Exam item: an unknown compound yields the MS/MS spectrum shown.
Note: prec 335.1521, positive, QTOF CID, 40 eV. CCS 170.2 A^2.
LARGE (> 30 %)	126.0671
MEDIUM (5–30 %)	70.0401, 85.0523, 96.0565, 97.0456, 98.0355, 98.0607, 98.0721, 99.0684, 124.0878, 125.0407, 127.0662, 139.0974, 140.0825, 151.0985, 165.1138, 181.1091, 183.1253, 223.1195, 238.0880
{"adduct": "[M+H]+", "formula": "C16H19FN4O3", "smiles": "CCn1cnnc1C1CN(C(=O)COc2ccccc2F)CCO1"}
